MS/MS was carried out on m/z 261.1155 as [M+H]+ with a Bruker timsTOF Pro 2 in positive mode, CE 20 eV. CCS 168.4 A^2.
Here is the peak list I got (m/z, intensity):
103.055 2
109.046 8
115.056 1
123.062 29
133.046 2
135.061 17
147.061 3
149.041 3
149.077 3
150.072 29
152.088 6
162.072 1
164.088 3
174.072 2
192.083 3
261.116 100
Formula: C13H13FN4O
Smiles: c1cnnn1CC(=O)NC1CC1c1ccc(F)cc1
